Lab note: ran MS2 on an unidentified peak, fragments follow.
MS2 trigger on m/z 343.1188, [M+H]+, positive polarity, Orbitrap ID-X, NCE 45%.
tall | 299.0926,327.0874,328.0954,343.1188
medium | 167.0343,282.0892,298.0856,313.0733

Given [M+H]+, one obtains M = 343.1188 - 1.0073 = 342.1115 Da.
Entry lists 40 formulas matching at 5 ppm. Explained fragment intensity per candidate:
C16H19FO7 +0.1 ppm, 96%
C12H18N6O4S +1.5 ppm, 100%
C19H18O6 +3.5 ppm, 100%
Coverage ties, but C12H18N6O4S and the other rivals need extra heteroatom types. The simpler C19H18O6 is right (+3.5 ppm; RDBE 11).
Peak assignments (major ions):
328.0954 C18H16O6+, loss of a methyl radical (CH3)
327.0874 C18H15O6+, loss of CH4
313.0733 C17H13O6+, loss of C2H6
299.0926 C17H15O5+, loss of C2H4O
298.0856 C17H14O5+, loss of C2H5O
Biosynthetic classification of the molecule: Shikimates and Phenylpropanoids / Flavonoids / Flavones
Taxa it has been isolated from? Kaempferia parviflora, Boesenbergia rotunda and 2 more
This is 5,7,3',4'-Tetramethoxyflavone (C19H18O6): COc1cc(OC)c2c(=O)cc(-c3ccc(OC)c(OC)c3)oc2c1
